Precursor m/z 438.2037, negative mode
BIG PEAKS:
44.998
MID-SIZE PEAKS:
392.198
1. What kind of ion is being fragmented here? [M+HCOO]-
2. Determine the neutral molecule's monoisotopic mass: 393.2052
3. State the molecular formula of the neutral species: C23H27N3O3
4. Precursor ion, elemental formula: C24H28N3O5-
5. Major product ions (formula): 392.198 C23H26N3O3-
6. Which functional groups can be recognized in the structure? amide, aniline nitrogen, benzene ring, morpholine
7. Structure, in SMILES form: CC(C(=O)NCc1ccc(C(=O)N2CCOCC2)cc1)N1CCc2ccccc21
8. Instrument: Orbitrap ID-X
9. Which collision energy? NCE 15%
